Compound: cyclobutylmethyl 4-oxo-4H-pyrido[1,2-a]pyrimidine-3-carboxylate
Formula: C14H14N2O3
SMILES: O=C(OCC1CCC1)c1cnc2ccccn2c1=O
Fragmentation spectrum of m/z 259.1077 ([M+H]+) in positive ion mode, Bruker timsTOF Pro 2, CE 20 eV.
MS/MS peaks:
High, >30%: 259.108 [C14H15N2O3+]; 191.046 [C9H7N2O3+]; 147.056 [C8H7N2O+]
Mid, 5-30%: 105.045
Low, <5%: 119.060 [C7H7N2+]; 78.034
CCS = 163.1
